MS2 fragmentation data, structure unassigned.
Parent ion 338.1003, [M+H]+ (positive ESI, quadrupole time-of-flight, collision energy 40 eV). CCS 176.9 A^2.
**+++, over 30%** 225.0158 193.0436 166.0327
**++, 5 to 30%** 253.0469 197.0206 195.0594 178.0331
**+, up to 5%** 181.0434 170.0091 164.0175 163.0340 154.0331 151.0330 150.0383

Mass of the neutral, [M+H]+ basis: 338.1003 - 1.0073 = 337.0930 Da
Mass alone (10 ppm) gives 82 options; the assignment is C15H19N3O2S2, error +3.4 ppm, RDBE 8.
Product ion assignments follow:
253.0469 C11H13N2OS2+, loss of C4H7NO
225.0158 C9H9N2OS2+, loss of C6H11NO
197.0206 C8H9N2S2+, loss of C7H11NO2
195.0594 C9H11N2OS+, loss of C6H9NOS
193.0436 C9H9N2OS+, loss of C6H11NOS
181.0434 C8H9N2OS+, loss of C7H11NOS
178.0331 C9H8NOS+, loss of C6H12N2OS
Assigned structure Cc1sc2nc(CSC(C)C(=O)NC3CC3)[nH]c(=O)c2c1C; molecular formula C15H19N3O2S2.
